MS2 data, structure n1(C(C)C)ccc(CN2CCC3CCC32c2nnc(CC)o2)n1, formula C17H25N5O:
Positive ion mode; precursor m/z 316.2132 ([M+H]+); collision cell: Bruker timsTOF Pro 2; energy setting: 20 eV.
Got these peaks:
"Product m/z","Rel. Int.","annotation"
"81.0450","26","C4H5N2+"
"123.0920","305","C7H11N2+"
"204.1501","67","C12H18N3+"
"218.1655","999","C13H20N3+"
"221.1403","27",""
"243.1609","71",""
"260.1877","28","C14H22N5+"
"316.2138","427","C17H26N5O+"
CCS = 176.5
